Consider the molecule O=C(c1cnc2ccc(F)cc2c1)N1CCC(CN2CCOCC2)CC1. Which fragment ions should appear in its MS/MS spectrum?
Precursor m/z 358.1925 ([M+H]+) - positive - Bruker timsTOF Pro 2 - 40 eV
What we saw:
m/e = 174.0354, 146.0407, 176.0512
RelativeIntensity = 100, 34, 7
ann = C10H5FNO+, C9H5FN+, C10H7FNO+
CCS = 186.2
